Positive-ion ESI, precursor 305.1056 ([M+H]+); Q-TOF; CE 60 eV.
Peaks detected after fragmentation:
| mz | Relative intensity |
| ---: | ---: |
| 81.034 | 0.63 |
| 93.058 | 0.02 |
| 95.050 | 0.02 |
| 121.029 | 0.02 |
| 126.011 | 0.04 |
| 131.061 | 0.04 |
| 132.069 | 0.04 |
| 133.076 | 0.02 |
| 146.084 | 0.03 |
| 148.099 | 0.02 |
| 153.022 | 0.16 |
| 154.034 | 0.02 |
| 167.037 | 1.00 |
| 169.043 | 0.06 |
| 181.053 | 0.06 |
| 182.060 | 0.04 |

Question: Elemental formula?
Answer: C16H17ClN2O2
Question: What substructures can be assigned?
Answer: amide; aniline nitrogen; benzene ring; furan; aryl chloride
Question: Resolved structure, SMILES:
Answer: N1(C)CCN(C(=O)CCc2ccco2)c2cc(Cl)ccc21
